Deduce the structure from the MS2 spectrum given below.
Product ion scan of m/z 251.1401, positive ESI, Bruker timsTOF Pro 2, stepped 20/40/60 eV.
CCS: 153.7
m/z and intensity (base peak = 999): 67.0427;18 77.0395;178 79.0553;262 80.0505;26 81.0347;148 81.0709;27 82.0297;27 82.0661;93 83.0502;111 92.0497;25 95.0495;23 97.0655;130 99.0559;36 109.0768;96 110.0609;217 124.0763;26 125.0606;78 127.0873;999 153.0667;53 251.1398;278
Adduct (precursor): [M+H]+. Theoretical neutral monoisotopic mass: 250.1317. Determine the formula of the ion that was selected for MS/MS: C13H19N2O3+. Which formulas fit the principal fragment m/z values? 153.0667 C7H9N2O2+; 127.0873 C6H11N2O+; 109.0768 C6H9N2+; 97.0655 C6H9O+; 83.0502 C5H7O+; 81.0347 C5H5O+; 79.0553 C6H7+; 77.0395 C6H5+. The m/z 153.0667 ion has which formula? C7H9N2O2+. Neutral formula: C13H18N2O3. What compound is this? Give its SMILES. C1CC(c2noc(C3CC4CCC3O4)n2)CCO1.
